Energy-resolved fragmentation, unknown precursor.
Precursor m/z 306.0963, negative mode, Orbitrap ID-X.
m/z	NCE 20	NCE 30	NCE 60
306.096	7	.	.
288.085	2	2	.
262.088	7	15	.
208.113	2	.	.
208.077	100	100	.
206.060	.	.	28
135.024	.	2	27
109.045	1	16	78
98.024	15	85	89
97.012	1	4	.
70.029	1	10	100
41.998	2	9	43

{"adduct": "[M-H]-", "fragments": "109.045 C7H6F-, 98.024 C4H4NO2-, 70.029 C3H4NO-, 41.998 CNO-", "formula": "C16H18FNO2S", "smiles": "CC(O)(CNC(=O)Cc1ccc(F)cc1)Cc1ccsc1"}
